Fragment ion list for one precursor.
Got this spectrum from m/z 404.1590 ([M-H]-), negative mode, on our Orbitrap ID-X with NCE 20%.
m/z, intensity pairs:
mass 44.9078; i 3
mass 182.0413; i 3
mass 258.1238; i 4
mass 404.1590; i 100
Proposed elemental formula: C21H22F3N3O2
Structure, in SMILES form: O=C(CNC(=O)c1cccc(C(F)(F)F)c1)NC1CCN(Cc2ccccc2)C1
